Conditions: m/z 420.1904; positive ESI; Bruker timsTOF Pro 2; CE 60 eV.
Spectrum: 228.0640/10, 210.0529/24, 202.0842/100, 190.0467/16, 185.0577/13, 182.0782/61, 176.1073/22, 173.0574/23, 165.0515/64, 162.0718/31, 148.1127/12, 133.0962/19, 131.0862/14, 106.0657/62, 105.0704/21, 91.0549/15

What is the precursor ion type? [M+H]+. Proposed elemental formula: C22H24F3N3O2. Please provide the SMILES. CC(C)C(=O)Nc1cccc(CNC(=O)N2CCc3cccc(C(F)(F)F)c3C2)c1.
